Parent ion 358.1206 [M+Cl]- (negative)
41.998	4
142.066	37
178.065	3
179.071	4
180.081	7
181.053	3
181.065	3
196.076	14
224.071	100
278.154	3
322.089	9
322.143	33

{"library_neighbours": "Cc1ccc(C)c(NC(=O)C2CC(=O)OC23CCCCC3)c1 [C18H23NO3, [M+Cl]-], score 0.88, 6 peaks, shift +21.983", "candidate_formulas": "C20H21NO3 (-2.9 ppm), C13H26FN3OS2 (+3.3 ppm), C10H22ClF4N5 (+3.8 ppm), C14H26ClNO5 (+3.9 ppm), C18H20F3NO (+4.6 ppm); 18 CHNOPSFCl formulas within 5 ppm", "formula": "C20H21NO3", "fragments": "322.143 C20H20NO3-; 224.071 C14H10NO2-; 196.076 C13H10NO-; 180.081 C13H10N-; 142.066 C10H8N-", "smiles": "O=C1CC(C(=O)Nc2cccc3ccccc23)C2(CCCCC2)O1", "name": "N-(1-naphthyl)-2-oxo-1-oxaspiro[4.5]decane-4-carboxamide", "instrument": "Orbitrap ID-X, MSn scans merged into one pseudo-MS2", "collision_energy": "merged NCE 15/20/40/60"}
